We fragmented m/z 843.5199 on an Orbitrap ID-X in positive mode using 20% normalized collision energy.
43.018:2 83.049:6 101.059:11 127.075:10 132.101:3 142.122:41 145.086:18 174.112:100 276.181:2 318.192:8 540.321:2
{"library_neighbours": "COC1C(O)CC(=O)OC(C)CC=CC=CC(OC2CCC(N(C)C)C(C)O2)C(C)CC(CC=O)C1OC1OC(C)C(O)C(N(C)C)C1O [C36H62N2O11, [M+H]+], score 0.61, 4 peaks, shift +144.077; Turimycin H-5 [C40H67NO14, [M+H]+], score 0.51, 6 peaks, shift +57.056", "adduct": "[M+H]+", "formula": "C43H74N2O14", "fragments": "174.112 C8H16NO3+, 145.086 C7H13O3+, 142.122 C8H16NO+", "class": "Organooxygen compounds / Carbohydrates and carbohydrate conjugates", "name": "Spiramycin", "smiles": "COC1C(O)CC(=O)OC(C)CC=CC=CC(OC2CCC(N(C)C)C(C)O2)C(C)CC(CC=O)C1OC1OC(C)C(OC2CC(C)(O)C(O)C(C)O2)C(N(C)C)C1O", "main_family": "Streptomycetaceae"}
